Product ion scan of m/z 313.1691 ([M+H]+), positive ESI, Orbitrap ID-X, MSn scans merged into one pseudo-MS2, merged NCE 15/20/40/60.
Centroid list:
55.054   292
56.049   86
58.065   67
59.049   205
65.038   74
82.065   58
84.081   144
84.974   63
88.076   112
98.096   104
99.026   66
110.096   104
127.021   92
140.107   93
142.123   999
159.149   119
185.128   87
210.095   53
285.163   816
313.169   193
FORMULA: C14H24N4O2S
SMILES: CCCc1nnsc1C(=O)NC1CCN(CCOC)CC1
